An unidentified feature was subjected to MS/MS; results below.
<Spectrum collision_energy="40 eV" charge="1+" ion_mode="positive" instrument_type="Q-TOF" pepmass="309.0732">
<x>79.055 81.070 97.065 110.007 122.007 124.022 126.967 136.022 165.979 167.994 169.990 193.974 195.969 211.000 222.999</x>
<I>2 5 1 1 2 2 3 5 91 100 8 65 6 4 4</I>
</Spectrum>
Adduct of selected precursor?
[M+H]+
Formula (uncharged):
C14H16N2O2S2
Deduced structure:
O=C(NCCC1CCCO1)c1cnc(-c2ccsc2)s1
